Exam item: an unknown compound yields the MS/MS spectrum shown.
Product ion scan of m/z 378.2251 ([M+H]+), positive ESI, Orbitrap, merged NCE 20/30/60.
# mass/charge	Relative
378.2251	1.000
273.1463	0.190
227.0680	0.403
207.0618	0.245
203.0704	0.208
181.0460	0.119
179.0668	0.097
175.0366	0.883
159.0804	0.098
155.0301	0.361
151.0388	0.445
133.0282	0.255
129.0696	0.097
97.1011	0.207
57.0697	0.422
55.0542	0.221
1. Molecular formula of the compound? C19H30F3NO3
2. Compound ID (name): Amiselimod
3. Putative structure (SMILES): CCCCCCCOc1ccc(CCC(N)(CO)CO)cc1C(F)(F)F
